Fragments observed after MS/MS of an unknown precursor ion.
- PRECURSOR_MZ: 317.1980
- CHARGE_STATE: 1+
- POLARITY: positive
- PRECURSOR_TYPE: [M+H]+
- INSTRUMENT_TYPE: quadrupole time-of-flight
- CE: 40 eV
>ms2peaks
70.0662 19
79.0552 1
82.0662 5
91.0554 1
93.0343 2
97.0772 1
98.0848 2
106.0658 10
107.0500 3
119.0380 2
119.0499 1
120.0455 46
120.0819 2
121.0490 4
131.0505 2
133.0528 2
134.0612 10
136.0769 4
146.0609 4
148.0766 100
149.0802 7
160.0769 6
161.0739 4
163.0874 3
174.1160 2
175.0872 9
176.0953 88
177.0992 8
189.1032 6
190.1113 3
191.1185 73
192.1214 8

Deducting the [M+H]+ adduct from the precursor gives 317.1980 - 1.0073 = 316.1907 Da.
With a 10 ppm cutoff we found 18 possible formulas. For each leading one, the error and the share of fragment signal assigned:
C17H24N4O2 +2.5 ppm, 93%
C12H25ClN8 +5.2 ppm, 92%
C10H21FN10O +7.4 ppm, 88%
Coverage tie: C17H24N4O2 and C12H25ClN8. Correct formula C17H24N4O2, mass error +2.5 ppm, RDBE 8.
Going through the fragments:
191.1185 C11H15N2O+, loss of C6H10N2O
176.0953 C10H12N2O+, loss of C7H13N2O
148.0766 C9H10NO+, loss of C8H15N3O
120.0455 C7H6NO+, loss of C10H19N3O
70.0662 C4H8N+, loss of C13H17N3O2
Fragment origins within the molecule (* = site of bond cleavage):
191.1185 *CN1CCN(c2ccccc2O)CC1
176.0953 *N1CCN(c2ccccc2O)CC1
Confirmed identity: 2-{4-[(5-tert-butyl-1,2,4-oxadiazol-3-yl)methyl]piperazin-1-yl}phenol, C17H24N4O2, CC(C)(C)c1nc(CN2CCN(c3ccccc3O)CC2)no1
